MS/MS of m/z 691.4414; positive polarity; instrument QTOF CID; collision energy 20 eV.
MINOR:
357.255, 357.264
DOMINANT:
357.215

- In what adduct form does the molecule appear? [2M+Na]+
- Theoretical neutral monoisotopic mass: 334.2256
- Which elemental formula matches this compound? C19H30N2O3
- Assign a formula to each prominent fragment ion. 357.215 C19H30N2NaO3+
